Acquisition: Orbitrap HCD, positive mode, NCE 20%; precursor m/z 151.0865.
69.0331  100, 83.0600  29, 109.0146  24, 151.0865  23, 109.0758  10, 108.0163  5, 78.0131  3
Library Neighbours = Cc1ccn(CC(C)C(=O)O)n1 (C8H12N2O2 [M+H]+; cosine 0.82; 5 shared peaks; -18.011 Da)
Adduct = [M+H-H2O]+
Neutral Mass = 168.0899
Formula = C8H12N2O2
Fragments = 109.0758 C6H9N2+; 83.0600 C4H7N2+; 69.0331 C4H5O+
Groups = carboxylic acid; pyrazole
Name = 3-(3-methyl-1H-pyrazol-1-yl)butanoic acid
Smiles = Cc1ccn(C(C)CC(=O)O)n1
